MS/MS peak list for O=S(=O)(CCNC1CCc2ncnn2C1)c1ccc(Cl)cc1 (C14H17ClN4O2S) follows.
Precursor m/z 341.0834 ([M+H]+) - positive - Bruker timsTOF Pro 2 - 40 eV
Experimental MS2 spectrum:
strong (>30%): 122.0718 258.0355
medium (5-30%): 82.0656 83.0732 96.0563 174.9621
weak (<5%): 68.0498 80.0499 84.0559 111.0006 158.9678 232.0201 246.0356 272.0514 341.0846
